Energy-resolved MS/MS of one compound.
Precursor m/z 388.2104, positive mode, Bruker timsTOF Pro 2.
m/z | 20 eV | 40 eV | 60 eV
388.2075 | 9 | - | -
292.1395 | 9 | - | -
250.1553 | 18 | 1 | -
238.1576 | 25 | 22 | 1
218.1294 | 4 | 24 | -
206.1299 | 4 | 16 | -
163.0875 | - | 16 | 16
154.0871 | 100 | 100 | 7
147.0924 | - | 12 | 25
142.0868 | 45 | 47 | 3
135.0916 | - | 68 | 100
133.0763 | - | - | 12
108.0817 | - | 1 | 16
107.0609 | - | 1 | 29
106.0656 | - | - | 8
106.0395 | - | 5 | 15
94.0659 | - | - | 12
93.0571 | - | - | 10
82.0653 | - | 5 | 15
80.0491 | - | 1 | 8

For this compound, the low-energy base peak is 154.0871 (C8H12NO2+) and the high-energy base peak is 135.0916 (C8H11N2+).
adduct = [M+H]+
fragments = 250.1553 C13H20N3O2+, 218.1294 C12H16N3O+, 206.1299 C11H16N3O+, 163.0875 C9H11N2O+, 154.0871 C8H12NO2+, 147.0924 C9H11N2+, 142.0868 C7H12NO2+, 135.0916 C8H11N2+
formula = C18H25N7O3
smiles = COCCN1C(=O)CC(CNc2cncc(C(N)=O)n2)C1c1cnn(C)c1C
